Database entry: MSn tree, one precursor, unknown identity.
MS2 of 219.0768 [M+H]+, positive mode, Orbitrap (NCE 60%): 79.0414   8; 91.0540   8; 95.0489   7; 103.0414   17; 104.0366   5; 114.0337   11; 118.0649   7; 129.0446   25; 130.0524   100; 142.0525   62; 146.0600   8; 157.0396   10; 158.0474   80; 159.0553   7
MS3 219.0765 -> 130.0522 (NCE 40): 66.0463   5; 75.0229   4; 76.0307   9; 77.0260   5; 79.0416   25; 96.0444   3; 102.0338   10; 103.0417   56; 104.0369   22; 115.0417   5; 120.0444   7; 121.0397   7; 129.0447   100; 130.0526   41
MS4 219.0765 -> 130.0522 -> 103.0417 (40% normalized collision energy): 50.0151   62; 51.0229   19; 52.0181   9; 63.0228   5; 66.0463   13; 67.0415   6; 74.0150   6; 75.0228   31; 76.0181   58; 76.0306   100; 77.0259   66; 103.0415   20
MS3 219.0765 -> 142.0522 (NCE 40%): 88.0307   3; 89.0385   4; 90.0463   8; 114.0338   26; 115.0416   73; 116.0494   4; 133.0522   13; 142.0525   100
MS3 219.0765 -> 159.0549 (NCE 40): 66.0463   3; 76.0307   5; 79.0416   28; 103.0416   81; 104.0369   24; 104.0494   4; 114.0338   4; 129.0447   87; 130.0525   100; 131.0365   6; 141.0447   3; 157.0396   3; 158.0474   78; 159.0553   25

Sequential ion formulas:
C11H11N2O3+ -(C3H5O3)-> C8H6N2+ -(CHN)-> C7H5N+
C11H11N2O3+ -(C2H5O3)-> C9H6N2+
C11H11N2O3+ -(C2H4O2)-> C9H7N2O+
Q: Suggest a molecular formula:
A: C11H10N2O3
Q: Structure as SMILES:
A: COc1ccc(-n2ccc(C(=O)O)n2)cc1
